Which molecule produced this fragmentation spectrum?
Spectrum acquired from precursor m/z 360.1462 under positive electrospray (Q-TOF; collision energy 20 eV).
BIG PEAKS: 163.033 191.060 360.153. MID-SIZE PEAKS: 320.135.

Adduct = [M+H]+
Neutral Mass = 359.1401
Precursor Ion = C19H23ClN3O2+
Formula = C19H22ClN3O2
Rdbe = 10
Groups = amide; benzene ring; aryl chloride
Smiles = Cc1ccc(C(=O)N(C)C(c2ccc(Cl)cc2)C2CCOCC2)nn1
Name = N-[(4-chlorophenyl)(oxan-4-yl)methyl]-N,6-dimethylpyridazine-3-carboxamide
